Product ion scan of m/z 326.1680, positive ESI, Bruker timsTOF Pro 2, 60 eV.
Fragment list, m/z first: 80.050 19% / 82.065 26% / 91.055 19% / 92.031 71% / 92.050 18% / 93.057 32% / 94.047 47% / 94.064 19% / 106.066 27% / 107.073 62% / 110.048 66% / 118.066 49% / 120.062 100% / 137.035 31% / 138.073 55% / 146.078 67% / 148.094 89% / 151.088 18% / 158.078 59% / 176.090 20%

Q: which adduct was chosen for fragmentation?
[M+H]+
Which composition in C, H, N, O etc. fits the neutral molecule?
C16H21F2N3O2
Output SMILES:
CC1CN(C(=O)C2CCN(CC(F)F)CC2)c2cccnc2O1
